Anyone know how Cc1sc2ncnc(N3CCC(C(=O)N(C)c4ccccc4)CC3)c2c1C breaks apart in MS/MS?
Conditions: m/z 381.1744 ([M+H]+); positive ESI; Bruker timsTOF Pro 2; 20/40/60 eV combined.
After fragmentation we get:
(381.1756,100), (192.0598,73), (274.1013,28), (246.1062,25), (163.0337,18), (218.0751,8), (106.0661,8), (134.0610,5)
CCS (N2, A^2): 194.0
